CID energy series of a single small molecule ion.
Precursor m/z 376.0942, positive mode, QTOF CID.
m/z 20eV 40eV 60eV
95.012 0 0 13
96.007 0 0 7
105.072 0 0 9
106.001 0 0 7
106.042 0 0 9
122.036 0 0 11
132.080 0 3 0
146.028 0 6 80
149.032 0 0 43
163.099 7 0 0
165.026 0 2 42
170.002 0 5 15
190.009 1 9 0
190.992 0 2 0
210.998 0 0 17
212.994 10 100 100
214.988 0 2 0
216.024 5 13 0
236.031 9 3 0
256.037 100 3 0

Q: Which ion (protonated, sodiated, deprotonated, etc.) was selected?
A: [M+H]+
Q: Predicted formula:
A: C15H16F3N3O3S
Q: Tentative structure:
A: C1CN(S(=O)(=O)c2cn(C)nc2C(F)(F)F)C(c2ccccc2)CO1
